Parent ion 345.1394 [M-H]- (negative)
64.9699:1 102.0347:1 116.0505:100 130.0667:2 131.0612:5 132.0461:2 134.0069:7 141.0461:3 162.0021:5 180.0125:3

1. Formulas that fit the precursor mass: C17H19F5N2 (-0.5 ppm), C11H21F3N4O5 (+0.8 ppm), C17H22N4O2S (+1.0 ppm), C15H21F3N4S (+8.0 ppm); 68 CHNOPSFCl formulas within 10 ppm
2. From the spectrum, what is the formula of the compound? C17H22N4O2S
3. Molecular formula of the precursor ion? C17H21N4O2S-
4. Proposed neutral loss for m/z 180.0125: C9H15N3
5. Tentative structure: Cc1ccc(C#N)cc1S(=O)(=O)NC(C)Cc1c(C)nn(C)c1C
6. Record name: 5-cyano-2-methyl-N-[1-(1,3,5-trimethyl-1H-pyrazol-4-yl)propan-2-yl]benzene-1-sulfonamide
7. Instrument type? Bruker timsTOF Pro 2
8. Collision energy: 60 eV
9. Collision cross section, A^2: 178.8
